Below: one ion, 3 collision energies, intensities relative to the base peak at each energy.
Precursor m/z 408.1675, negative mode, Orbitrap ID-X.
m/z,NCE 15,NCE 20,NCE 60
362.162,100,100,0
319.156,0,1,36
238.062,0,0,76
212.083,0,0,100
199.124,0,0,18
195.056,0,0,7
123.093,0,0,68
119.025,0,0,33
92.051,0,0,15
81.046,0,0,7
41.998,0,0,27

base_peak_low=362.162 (C20H20N5O2-); base_peak_high=212.083 (C12H10N3O-)
1. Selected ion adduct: [M+HCOO]-
2. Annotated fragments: 362.162 C20H20N5O2-; 238.062 C13H8N3O2-; 212.083 C12H10N3O-; 123.093 C7H11N2-; 119.025 C6H3N2O-; 92.051 C6H6N-; 41.998 CNO-
3. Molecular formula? C20H21N5O2
4. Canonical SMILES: CC(C)(C)c1cc(C(=O)Nc2cccc(C(=O)Nc3ccncc3)c2)n[nH]1
